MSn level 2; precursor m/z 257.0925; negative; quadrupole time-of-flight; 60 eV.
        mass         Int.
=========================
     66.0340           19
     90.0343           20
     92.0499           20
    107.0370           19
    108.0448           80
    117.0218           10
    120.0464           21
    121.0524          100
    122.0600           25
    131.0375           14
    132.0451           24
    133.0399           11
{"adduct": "[M-H]-", "formula": "C14H14N2O3", "rdbe": "9", "groups": "amide; phenol; benzene ring; pyridine", "smiles": "Cc1ccc(C(=O)Nc2ccc(O)cc2C)c(=O)[nH]1"}
